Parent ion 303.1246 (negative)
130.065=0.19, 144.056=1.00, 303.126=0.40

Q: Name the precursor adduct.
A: [M-H]-
Q: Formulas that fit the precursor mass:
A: C18H16N4O (-1.8 ppm), C8H19F3N6OS (+8.4 ppm), C10H20F4N4S (-8.6 ppm); 35 CHNOPSFCl formulas within 10 ppm
Q: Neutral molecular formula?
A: C18H16N4O
Q: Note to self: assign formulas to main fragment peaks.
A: 144.056 C8H6N3-; 130.065 C9H8N-
Q: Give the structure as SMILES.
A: O=C(NC1CCc2ccccc21)c1ccc(-n2cncn2)cc1
Q: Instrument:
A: Bruker timsTOF Pro 2
Q: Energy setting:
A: 20/40/60 eV combined
Q: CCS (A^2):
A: 178.7
